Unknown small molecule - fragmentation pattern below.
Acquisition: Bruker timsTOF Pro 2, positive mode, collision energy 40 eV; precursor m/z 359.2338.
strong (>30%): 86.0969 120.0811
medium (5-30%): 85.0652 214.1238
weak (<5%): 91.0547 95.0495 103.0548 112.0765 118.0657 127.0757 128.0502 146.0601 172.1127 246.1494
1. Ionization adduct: [M+H]+
2. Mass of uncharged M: 358.2256
3. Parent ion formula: C21H31N2O3+
4. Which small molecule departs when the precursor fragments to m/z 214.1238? C7H15NO2
5. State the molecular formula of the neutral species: C21H30N2O3
6. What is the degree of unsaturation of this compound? 8
7. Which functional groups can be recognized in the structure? amide; methoxy; benzene ring; piperidine
8. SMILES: COC1(CC(=O)NC(Cc2ccccc2)C(=O)N2CCCCC2)CCC1
